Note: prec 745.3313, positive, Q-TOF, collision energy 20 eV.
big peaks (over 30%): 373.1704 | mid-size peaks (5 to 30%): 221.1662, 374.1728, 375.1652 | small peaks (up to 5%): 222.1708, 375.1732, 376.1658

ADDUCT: [2M+H]+
NEUTRAL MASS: 372.1620
FORMULA: C19H24N4O2S
RDBE: 10
SMILES: CC(c1nc(-c2cccs2)no1)N1CCN(C(=O)CC2C=CCC2)CC1
